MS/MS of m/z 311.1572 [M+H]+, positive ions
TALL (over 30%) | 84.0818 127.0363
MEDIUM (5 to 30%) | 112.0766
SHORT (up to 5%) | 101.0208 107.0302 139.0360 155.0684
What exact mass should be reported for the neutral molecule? 310.1493. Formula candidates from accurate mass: C16H20F2N2O2 (+2.1 ppm), C21H23Cl (+3.5 ppm), C16H23FN2OS (-5.1 ppm); 28 CHNOPSFCl formulas within 10 ppm. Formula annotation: C16H20F2N2O2. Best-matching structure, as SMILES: CC(C)(NC(=O)CN1CCCCC1=O)c1ccc(F)c(F)c1. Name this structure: N-[2-(3,4-difluorophenyl)propan-2-yl]-2-(2-oxopiperidin-1-yl)acetamide. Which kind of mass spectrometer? Bruker timsTOF Pro 2. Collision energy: 60 eV. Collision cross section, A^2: 239.7.
